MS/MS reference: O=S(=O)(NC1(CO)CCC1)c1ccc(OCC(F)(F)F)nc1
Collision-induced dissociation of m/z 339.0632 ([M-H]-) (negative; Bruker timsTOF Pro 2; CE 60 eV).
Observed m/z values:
major: 76.019 [C5H2N-], 99.006 [C2H2F3O-], 176.033 [C7H5F3NO-] | moderate: 68.996 [CF3-], 93.022 [C5H3NO-], 108.033, 109.017, 136.020 [C7H3FNO-], 156.984 [C5H3NO3S-], 239.994 | minor: 255.005
CCS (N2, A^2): 173.0
